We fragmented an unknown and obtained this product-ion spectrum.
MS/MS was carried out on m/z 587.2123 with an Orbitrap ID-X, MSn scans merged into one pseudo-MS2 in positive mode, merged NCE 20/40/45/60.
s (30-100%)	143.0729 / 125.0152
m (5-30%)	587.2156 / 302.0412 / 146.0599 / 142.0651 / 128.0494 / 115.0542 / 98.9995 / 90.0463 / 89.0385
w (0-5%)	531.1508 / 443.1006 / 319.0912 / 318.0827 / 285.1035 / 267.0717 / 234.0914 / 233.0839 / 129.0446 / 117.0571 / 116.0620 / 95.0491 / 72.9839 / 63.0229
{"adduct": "[M+H]+", "formula": "C34H35ClN2O3S", "class": "Quinolines and derivatives", "groups": "carboxylic acid; thioether; benzene ring; pyridine; indole; aryl chloride", "name": "Quiflapon", "smiles": "CC(C)(C)Sc1c(CC(C)(C)C(=O)O)n(Cc2ccc(Cl)cc2)c2ccc(OCc3ccc4ccccc4n3)cc12"}
